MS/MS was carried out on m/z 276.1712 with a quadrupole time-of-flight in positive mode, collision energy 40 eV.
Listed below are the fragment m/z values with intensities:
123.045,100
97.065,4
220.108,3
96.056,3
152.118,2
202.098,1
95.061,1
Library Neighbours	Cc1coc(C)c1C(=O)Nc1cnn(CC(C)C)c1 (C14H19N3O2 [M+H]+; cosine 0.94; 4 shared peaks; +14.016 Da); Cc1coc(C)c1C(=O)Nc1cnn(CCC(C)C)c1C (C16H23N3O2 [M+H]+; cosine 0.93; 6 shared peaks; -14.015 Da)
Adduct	[M+H]+
Formula	C15H21N3O2
Fragments	123.045 C7H7O2+; 97.065 C6H9O+
Name	N-(1-butyl-5-methyl-1H-pyrazol-4-yl)-2,4-dimethylfuran-3-carboxamide
Smiles	CCCCn1ncc(NC(=O)c2c(C)coc2C)c1C
